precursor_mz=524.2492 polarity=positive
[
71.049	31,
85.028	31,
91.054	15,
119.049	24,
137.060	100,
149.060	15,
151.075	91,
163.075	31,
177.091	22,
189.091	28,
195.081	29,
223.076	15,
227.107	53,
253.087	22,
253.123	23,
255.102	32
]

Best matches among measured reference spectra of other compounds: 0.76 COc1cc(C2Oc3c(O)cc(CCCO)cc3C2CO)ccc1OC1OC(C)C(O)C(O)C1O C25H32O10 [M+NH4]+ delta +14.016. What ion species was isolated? [M+NH4]+. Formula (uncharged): C26H34O10. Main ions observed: 255.102 C16H15O3+; 189.091 C12H13O2+; 163.075 C10H11O2+; 151.075 C9H11O2+; 137.060 C8H9O2+; 119.049 C8H7O+; 85.028 C4H5O2+; 71.049 C4H7O+. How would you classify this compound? Phenylpropanoids and polyketides / 2-arylbenzofuran flavonoids. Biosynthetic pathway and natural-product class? Shikimates and Phenylpropanoids / Lignans / Neolignans. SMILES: COc1cc(C2Oc3c(OC)cc(CCCO)cc3C2CO)ccc1OC1OC(C)C(O)C(O)C1O. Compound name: Icariside E4. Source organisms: Acer truncatum, Acer saccharum. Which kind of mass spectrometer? Orbitrap ID-X. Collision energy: NCE 60.
